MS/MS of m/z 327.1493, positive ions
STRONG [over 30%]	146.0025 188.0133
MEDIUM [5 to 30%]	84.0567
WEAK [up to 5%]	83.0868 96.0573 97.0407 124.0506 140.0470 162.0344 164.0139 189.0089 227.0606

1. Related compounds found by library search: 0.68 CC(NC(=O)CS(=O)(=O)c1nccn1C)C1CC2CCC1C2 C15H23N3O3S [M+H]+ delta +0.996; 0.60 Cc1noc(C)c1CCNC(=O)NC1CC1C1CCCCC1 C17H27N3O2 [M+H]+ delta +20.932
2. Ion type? [M+H]+
3. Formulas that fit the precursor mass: C14H22N4O3S (+2.3 ppm), C12H24F2N4S2 (+3.0 ppm), C13H24ClFN2O4 (+3.6 ppm), C9H23ClN8OS (+5.0 ppm), C12H19FN8S (-5.3 ppm); 43 CHNOPSFCl formulas within 10 ppm
4. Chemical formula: C14H22N4O3S
5. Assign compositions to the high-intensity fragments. 146.0025 C3H4N3O2S+, 96.0573 C4H6N3+, 84.0567 C3H6N3+, 83.0868 C6H11+
6. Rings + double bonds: 6
7. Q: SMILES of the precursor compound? Cc1nnc(S(=O)(=O)CC(=O)NC2CC2)n1C1CCCCC1
8. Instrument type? Bruker timsTOF Pro 2
9. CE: 40 eV
10. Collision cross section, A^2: 175.0
